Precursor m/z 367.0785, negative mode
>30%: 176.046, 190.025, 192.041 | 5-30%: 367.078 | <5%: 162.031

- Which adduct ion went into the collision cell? [M-H]-
- Formula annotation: C16H12N6O5
- Identify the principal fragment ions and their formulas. 192.041 C8H6N3O3-; 190.025 C8H4N3O3-; 176.046 C8H6N3O2-
- Ring/double-bond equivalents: 14
- Name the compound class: Benzimidazoles
- Annotation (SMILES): O=[N+]([O-])c1ccc2nc(COCc3nc4ccc([N+](=O)[O-])cc4[nH]3)[nH]c2c1
- Instrument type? Orbitrap ID-X
- CE: 30% (normalized)
